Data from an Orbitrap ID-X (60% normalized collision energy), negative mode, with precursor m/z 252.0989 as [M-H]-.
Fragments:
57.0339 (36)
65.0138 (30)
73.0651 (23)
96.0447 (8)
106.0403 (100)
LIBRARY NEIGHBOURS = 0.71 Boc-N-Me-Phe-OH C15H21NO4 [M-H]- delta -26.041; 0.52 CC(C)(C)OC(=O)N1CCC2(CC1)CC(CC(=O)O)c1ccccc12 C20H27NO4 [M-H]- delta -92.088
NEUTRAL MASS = 253.1063
FORMULA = C11H15N3O4
GROUPS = carboxylic acid, carbamate, pyrazole
NAME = (R)-5-(TERT-BUTOXYCARBONYL)-2,4,5,6-TETRAHYDROPYRROLO[3,4-C]PYRAZOLE-4-CARBOXYLIC ACID
SMILES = CC(C)(C)OC(=O)N1Cc2[nH]ncc2C1C(=O)O
